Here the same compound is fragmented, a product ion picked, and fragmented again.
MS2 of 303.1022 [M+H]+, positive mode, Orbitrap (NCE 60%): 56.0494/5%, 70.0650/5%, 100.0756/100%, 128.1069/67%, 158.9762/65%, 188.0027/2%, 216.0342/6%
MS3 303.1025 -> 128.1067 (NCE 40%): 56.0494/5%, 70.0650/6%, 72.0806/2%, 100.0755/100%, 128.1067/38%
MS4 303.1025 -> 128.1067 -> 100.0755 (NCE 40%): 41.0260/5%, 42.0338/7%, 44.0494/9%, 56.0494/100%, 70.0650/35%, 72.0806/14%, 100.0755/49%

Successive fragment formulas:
C14H21Cl2N2O+ -(C7H7Cl2N)-> C7H14NO+ -(C2H4)-> C5H10NO+
formula	C14H20Cl2N2O
smiles	c1(CNCCCN2CCOCC2)c(Cl)cccc1Cl
